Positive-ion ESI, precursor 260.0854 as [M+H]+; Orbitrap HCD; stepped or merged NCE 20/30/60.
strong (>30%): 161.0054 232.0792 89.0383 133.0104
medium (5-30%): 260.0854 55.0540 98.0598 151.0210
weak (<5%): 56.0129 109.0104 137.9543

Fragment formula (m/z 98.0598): C5H8NO+
Molecular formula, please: C13H13N3OS
Index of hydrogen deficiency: 9
Structural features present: amide, benzene ring, pyrrolidine
Tentative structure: O=C(c1ccc(-c2csnn2)cc1)N1CCCC1
